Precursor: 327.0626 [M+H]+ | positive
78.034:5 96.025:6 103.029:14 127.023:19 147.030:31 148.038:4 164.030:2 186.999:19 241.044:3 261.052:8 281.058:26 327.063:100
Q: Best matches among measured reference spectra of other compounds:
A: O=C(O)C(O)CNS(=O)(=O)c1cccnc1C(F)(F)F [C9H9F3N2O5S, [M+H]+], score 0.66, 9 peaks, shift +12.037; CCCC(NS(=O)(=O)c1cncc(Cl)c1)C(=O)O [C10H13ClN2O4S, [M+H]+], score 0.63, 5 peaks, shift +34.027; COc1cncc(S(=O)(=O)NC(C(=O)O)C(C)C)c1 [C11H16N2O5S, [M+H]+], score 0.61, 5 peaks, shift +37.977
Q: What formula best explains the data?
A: C11H13F3N2O4S
Q: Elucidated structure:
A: CC(C)C(NS(=O)(=O)c1cccnc1C(F)(F)F)C(=O)O
Q: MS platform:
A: Bruker timsTOF Pro 2
Q: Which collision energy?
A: 20/40/60 eV combined
Q: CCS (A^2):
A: 161.9
